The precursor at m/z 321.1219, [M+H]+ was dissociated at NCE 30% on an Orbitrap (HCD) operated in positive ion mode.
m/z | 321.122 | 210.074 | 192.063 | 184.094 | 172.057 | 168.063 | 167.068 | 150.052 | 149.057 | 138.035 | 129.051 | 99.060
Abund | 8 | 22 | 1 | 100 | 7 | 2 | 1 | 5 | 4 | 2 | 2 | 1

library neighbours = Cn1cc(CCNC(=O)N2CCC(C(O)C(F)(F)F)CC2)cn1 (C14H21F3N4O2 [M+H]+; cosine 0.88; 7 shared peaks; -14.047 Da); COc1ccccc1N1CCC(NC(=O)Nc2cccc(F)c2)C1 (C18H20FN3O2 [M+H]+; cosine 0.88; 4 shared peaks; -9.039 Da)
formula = C14H16F4N2O2
precursor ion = C14H17F4N2O2+
smiles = O=C(Nc1cccc(F)c1)N1CCC(C(O)C(F)(F)F)CC1
